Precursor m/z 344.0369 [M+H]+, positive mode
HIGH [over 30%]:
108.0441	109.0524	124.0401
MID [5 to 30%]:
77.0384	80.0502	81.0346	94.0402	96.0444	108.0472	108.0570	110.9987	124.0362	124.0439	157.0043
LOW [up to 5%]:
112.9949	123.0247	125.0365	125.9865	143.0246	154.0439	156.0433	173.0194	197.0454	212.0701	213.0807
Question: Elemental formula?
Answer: C14H14ClNO5S
Question: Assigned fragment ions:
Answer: 157.0043 C7H6ClO2+; 110.9987 C6H4Cl+; 109.0524 C6H7NO+; 108.0441 C6H6NO+; 77.0384 C6H5+
Question: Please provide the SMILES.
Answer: COc1cc(S(=O)(=O)Nc2cccc(O)c2)c(OC)cc1Cl
Question: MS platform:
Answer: Bruker timsTOF Pro 2
Question: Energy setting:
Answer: 40 eV
Question: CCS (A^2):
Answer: 176.7
